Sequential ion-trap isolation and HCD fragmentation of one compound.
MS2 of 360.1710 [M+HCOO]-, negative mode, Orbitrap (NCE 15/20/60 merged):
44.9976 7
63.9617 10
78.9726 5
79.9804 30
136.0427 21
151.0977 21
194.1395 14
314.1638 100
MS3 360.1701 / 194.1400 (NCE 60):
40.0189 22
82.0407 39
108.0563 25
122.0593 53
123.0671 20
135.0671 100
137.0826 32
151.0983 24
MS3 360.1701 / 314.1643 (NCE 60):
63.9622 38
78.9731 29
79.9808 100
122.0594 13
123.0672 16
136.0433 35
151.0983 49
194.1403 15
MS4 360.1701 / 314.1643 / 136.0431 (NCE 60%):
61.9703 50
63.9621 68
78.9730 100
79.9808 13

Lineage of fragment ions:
C14H26N5O4S-, minus CH2O2 gives C13H24N5O2S-, minus C9H14N4 gives C4H10NO2S-
Formula: C13H25N5O2S
Smiles: O=S(=O)(CCCC)NCCNc1cc(NCC)nc(C)n1
